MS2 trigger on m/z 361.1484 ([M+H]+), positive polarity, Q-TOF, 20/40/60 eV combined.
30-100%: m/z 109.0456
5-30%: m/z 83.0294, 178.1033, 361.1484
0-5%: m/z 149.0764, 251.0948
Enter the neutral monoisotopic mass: 360.1405. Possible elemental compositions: C20H22ClFN2O (+1.8 ppm), C11H26FN4O4PS (+4.1 ppm), C18H26F2OS2 (+5.0 ppm), C14H27Cl2FN2O3 (+7.9 ppm), C15H24F4O3S (+8.0 ppm); 85 CHNOPSFCl formulas within 10 ppm. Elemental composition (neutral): C20H22ClFN2O. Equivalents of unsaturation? 10. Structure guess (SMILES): c1cc(F)ccc1CN(CC(=O)Nc1c(C)cc(C)cc1Cl)C1CC1.
